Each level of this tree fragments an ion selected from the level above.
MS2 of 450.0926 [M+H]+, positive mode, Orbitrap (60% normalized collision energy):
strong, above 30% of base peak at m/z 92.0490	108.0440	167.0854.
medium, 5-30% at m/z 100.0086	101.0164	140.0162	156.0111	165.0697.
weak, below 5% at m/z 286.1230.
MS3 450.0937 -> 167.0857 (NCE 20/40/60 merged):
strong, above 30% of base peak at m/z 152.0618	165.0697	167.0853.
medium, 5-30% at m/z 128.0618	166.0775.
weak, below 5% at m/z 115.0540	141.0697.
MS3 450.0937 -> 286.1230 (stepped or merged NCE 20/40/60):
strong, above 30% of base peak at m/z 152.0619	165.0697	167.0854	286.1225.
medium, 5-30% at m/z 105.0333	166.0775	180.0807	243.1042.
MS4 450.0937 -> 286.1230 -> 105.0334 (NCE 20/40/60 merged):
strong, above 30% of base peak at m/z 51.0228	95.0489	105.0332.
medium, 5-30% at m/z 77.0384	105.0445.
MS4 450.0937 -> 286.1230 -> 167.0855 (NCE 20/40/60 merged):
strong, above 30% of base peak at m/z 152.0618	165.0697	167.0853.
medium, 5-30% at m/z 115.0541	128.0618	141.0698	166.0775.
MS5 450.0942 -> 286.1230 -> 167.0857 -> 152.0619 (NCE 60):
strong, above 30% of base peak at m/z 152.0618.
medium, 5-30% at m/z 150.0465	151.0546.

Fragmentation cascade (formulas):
C23H20N3O3S2+ -(C10H9N3O3S2)-> C13H11+
C23H20N3O3S2+ -(C3H4N2O2S2)-> C20H16NO+ -(C13H11N)-> C7H5O+
C23H20N3O3S2+ -(C3H4N2O2S2)-> C20H16NO+ -(C7H5NO)-> C13H11+ -(CH3)-> C12H8+
formula	C23H19N3O3S2
smiles	O=C(Nc1ccc(S(=O)(=O)Nc2nccs2)cc1)C(c1ccccc1)c1ccccc1
